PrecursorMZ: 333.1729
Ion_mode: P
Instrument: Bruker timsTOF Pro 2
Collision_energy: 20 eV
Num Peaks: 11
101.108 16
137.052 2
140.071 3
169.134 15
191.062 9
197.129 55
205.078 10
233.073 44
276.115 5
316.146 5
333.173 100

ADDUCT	[M+H]+
FORMULA	C17H21FN4O2
SMILES	CC1CN(C(=O)CCCc2nc(-c3ccc(F)cc3)no2)CCN1
